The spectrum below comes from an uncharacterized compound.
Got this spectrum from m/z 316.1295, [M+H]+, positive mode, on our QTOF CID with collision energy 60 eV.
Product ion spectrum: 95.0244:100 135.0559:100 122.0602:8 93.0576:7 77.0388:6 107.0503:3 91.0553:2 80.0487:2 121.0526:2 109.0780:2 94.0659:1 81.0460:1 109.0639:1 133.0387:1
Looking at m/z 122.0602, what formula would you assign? C7H8NO+
The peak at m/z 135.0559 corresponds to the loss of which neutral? C9H11NO3
Candidate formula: C16H17N3O4
IHD? 10
Moieties: carboxylic acid; amide; benzene ring; pyrazole
Output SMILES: Cc1cc(OCC(=O)O)ccc1NC(=O)c1cnn(C2CC2)c1
